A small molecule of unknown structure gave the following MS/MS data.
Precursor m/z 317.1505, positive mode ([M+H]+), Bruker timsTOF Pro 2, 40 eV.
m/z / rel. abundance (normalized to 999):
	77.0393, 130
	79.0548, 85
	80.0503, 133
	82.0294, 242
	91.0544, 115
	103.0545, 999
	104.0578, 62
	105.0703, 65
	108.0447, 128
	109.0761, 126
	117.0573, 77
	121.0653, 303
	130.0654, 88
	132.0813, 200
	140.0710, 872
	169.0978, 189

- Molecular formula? C17H20N2O4
- Molecular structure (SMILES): COCc1cc(C2CN(C(=O)C(O)Cc3ccccc3)C2)no1
